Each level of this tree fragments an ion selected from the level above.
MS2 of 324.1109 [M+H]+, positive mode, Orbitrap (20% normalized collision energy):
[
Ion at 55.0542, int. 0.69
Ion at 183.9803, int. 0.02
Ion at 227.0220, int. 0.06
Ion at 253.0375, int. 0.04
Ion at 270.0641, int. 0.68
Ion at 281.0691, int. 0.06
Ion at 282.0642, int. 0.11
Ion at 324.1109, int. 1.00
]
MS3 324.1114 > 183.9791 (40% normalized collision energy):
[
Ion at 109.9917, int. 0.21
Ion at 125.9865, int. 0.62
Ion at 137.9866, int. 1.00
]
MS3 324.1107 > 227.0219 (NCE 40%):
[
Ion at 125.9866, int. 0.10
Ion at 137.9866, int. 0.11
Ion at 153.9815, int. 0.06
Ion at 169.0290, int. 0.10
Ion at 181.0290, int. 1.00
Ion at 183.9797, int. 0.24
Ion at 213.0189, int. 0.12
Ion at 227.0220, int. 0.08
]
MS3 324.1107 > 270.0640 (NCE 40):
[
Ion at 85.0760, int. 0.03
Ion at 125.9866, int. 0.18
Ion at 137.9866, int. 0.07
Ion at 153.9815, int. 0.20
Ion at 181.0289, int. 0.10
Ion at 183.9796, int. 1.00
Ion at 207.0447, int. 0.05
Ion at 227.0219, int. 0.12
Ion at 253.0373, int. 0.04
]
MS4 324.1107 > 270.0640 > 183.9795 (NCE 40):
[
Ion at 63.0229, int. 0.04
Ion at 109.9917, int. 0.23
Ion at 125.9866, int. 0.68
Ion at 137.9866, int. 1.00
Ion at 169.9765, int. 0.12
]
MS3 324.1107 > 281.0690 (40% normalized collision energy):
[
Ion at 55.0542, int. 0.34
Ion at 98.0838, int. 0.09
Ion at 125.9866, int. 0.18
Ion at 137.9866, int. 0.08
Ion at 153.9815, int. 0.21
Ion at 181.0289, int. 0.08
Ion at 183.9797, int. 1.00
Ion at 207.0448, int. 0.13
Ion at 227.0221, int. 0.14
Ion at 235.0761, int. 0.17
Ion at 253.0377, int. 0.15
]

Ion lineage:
C15H19ClN3O3+ -(C8H16N2)-> C7H3ClNO3+
C15H19ClN3O3+ -(C6H11N)-> C9H8ClN2O3+
C15H19ClN3O3+ -(C4H6)-> C11H13ClN3O3+ -(C4H10N2)-> C7H3ClNO3+
C15H19ClN3O3+ -(C2H5N)-> C13H14ClN2O3+
What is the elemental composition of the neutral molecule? C15H18ClN3O3. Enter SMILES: O=C(c1ccc([N+](=O)[O-])cc1Cl)N1CCN(CC2CC2)CC1.
